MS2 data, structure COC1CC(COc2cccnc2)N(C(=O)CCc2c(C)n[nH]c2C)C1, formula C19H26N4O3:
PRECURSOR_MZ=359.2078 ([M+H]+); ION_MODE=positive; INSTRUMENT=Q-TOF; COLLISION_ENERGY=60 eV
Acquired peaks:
| MZ | RA |
| :--- | :--- |
| 68.0508 | 4 |
| 82.0661 | 26 |
| 109.0765 | 100 |
| 114.0922 | 10 |
| 156.1026 | 30 |
